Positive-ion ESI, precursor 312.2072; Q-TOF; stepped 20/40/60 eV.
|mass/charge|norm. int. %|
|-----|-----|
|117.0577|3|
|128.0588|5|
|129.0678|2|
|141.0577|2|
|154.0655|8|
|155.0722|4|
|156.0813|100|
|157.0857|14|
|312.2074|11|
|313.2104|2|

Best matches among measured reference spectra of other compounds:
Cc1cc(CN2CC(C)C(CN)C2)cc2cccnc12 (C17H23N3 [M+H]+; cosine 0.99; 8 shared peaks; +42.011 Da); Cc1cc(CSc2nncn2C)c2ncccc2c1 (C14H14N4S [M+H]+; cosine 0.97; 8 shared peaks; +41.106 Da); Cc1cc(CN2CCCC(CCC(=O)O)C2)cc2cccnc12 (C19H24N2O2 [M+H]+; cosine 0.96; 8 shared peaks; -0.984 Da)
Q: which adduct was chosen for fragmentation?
[M+H]+
Formula:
C19H25N3O
What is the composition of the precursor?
C19H26N3O+
Single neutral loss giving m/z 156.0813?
C8H16N2O
Output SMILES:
CCCN1CC(CNCc2cc(C)c3ncccc3c2)CC1=O
Record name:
4-({[(8-methylquinolin-6-yl)methyl]amino}methyl)-1-propylpyrrolidin-2-one
